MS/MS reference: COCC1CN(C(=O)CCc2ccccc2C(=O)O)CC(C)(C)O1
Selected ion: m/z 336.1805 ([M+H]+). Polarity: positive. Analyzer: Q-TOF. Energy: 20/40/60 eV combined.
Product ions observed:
m/z 77.039 : 33, 84.082 : 27, 103.055 : 186, 131.050 : 289, 133.065 : 28, 142.123 : 25, 149.060 : 28, 159.045 : 60, 160.134 : 118, 290.176 : 124, 318.171 : 1000, 336.181 : 180.
